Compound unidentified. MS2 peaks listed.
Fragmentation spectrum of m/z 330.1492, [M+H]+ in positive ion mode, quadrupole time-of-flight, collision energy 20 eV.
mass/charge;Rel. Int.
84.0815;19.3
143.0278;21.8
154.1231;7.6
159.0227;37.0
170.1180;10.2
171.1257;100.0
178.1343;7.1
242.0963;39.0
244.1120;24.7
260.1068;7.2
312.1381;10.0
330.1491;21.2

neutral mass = 329.1409
precursor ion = C14H24N3O4S+
fragments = 312.1381 C14H22N3O3S+; 244.1120 C10H18N3O2S+; 242.0963 C10H16N3O2S+; 171.1257 C9H17NO2+; 170.1180 C9H16NO2+; 154.1231 C9H16NO+; 143.0278 C5H7N2OS+; 84.0815 C5H10N+
neutral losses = H2O (water) to 312.1381; C4H8O2 (C4H8O2) to 242.0963
formula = C14H23N3O4S
groups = sulfonamide, morpholine, pyrazole
smiles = Cc1c(S(=O)(=O)N2CC(C)(C)OC3(CCOC3)C2)cnn1C
